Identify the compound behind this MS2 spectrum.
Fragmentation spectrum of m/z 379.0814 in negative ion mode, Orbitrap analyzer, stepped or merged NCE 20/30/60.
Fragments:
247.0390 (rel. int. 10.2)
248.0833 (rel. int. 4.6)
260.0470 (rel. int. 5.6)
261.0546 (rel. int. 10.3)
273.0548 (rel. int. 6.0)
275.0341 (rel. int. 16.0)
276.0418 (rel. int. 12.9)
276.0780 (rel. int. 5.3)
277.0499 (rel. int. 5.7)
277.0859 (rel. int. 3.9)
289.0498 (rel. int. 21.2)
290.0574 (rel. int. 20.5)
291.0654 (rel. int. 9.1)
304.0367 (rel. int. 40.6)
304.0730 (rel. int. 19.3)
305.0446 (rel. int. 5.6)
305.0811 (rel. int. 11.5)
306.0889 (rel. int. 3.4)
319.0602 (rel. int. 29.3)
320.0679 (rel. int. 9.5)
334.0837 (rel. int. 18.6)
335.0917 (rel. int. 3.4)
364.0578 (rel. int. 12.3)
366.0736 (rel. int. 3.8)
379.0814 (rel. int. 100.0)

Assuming [M-H]-, subtracting the adduct gives 379.0814 + 1.0073 = 380.0887 Da for the neutral.
87 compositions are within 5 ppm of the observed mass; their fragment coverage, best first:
C11H14F2N6O7 -1.4 ppm, 100%
C13H17F5O7 -2.0 ppm, 100%
C21H16O7 -2.4 ppm, 100%
C12H26FO6PS2 -1.5 ppm, 98%
C13H26ClFO5S2 -2.0 ppm, 98%
Fragment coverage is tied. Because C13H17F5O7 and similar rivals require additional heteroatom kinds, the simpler C21H16O7 is chosen (-2.4 ppm; RDBE 14).
Taking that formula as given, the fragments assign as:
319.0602 C19H11O5-, loss of C2H4O2
304.0730 C19H12O4-, loss of C2H3O3
304.0367 C18H8O5-, loss of C3H7O2
290.0574 C18H10O4-, loss of C3H5O3
289.0498 C18H9O4-, loss of C3H6O3
Fragment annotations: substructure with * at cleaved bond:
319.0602 *c1cc2c(O)c3c(c(-c4ccc5c(c4)OCO5)c2cc1*)C(=O)OC3
Biosynthetic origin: Shikimates and Phenylpropanoids / Lignans
Taxa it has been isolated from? Cleistanthus collinus, Justicia procumbens and others
Annotated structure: Diphyllin (C21H16O7), COc1cc2c(O)c3c(c(-c4ccc5c(c4)OCO5)c2cc1OC)C(=O)OC3
